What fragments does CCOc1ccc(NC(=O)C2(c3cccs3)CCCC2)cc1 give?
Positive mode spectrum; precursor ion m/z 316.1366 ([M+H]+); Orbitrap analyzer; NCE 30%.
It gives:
over 30%: [69.0698,85.0106,151.0576,153.0732]
5 to 30%: [119.0855,136.0757,164.0707,204.1384,232.1334,316.1367]
up to 5%: [67.0541,91.0541,97.0106,108.0444,179.0527]
